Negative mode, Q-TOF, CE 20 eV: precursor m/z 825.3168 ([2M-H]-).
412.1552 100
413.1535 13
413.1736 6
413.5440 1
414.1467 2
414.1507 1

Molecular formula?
C21H24ClN5O2
